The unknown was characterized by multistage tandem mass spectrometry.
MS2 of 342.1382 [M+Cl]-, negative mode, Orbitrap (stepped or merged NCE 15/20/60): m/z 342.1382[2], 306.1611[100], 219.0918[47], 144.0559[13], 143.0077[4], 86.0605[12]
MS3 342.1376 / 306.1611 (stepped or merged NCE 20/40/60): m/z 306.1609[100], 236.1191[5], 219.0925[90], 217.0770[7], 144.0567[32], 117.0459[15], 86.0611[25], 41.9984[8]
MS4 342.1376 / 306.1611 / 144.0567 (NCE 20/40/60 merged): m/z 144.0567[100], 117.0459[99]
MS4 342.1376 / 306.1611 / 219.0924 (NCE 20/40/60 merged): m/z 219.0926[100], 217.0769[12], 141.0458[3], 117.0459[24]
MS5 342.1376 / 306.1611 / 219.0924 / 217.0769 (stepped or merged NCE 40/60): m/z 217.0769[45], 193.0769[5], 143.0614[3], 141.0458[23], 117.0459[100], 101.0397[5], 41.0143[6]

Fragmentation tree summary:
C19H21ClN3O-, minus ClH gives C19H20N3O-, minus C11H14O gives C8H6N3-
C19H21ClN3O-, minus ClH gives C19H20N3O-, minus C4H9NO gives C15H11N2-, minus H2 gives C15H9N2-
Question: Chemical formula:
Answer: C19H21N3O
Question: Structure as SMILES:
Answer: CC(C)C(=O)NC(Cc1ccccc1)c1nc2ccccc2[nH]1
